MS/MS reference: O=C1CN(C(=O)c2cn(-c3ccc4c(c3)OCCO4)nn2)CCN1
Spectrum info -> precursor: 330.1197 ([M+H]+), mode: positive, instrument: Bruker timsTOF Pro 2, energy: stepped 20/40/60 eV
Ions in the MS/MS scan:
- DOMINANT, over 30%: 202.0511 204.0662
- INTERMEDIATE, 5 to 30%: 99.0555 120.0456 132.0452 133.0520 146.0247 147.0454 148.0399 174.0191 174.0556 188.0711 216.0662 302.1261 330.1205
- MINOR, up to 5%: 77.0383 104.0488 107.0118 146.0581 162.0561
CCS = 176.1
